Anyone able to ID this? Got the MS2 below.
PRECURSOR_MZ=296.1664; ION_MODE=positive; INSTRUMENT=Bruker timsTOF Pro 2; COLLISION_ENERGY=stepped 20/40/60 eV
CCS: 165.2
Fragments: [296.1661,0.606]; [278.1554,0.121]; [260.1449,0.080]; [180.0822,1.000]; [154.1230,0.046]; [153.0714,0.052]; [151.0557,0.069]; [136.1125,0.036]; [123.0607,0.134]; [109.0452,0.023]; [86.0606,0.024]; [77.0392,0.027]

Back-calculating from [M+H]+, 296.1664 - 1.0073 yields a neutral mass of 295.1591 Da.
Candidates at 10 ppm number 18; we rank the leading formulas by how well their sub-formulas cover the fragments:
C16H22FNO3 +2.5 ppm, 95%
C9H19F2N7O2 +7.8 ppm, 76%
C11H25N3O4S +8.6 ppm, 66%
C14H19F2N5 -5.9 ppm, 19%
Fragment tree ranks C16H22FNO3 first (+2.5 ppm, RDBE 6).
The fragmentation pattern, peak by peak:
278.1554 C16H21FNO2+, loss of water (H2O)
260.1449 C16H19FNO+, loss of two waters (H4O2)
180.0822 C10H11FNO+, loss of C6H12O2
154.1230 C9H16NO+, loss of C7H7FO2
153.0714 C9H10FO+, loss of C7H13NO2
151.0557 C9H8FO+, loss of C7H15NO2
136.1125 C9H14N+, loss of C7H9FO3
123.0607 C8H8F+, loss of C8H15NO3
Bond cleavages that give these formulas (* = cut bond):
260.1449 *C(CN1CCOc2cccc(F)c2C1)C1(*)CCCC1
180.0822 *CN1CCOc2cccc(F)c2C1
153.0714 *CCOc1cccc(F)c1C*
151.0557 *CCOc1cccc(F)c1C*
It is 1-[2-(6-fluoro-2,3,4,5-tetrahydro-1,4-benzoxazepin-4-yl)-1-hydroxyethyl]cyclopentan-1-ol, C16H22FNO3; SMILES string OC(CN1CCOc2cccc(F)c2C1)C1(O)CCCC1.
